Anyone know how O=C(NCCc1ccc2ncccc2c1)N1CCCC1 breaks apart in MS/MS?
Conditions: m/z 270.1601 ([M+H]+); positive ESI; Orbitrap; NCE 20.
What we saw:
Major [over 30%] at m/z 156.081	199.087	270.161.
Moderate [5 to 30%] at m/z 98.060.
Minor [up to 5%] at m/z 72.081.
